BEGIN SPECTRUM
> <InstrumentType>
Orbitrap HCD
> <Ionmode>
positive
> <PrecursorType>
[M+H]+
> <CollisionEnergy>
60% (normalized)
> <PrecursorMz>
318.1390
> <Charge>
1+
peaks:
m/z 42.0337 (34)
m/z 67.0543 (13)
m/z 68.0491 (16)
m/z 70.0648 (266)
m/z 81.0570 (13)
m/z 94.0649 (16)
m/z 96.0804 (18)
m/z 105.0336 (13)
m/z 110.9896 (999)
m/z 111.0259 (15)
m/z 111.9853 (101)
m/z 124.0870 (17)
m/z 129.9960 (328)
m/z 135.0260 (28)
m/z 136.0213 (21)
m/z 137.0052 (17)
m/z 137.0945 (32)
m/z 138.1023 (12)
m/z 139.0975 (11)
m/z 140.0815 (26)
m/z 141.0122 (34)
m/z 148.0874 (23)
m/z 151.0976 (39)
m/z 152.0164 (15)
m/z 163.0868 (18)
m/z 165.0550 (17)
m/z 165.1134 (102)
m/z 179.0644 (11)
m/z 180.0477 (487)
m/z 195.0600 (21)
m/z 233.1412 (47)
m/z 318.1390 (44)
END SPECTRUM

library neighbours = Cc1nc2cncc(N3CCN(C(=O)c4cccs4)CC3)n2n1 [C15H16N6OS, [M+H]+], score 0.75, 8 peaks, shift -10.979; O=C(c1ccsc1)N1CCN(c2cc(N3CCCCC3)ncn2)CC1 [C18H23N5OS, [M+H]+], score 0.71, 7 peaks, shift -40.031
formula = C15H19N5OS
fragments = 180.0477 C9H10NOS+; 110.9896 C5H3OS+; 70.0648 C4H8N+
smiles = c1(N(C)C)cc(N2CCN(C(=O)c3cccs3)CC2)cnn1
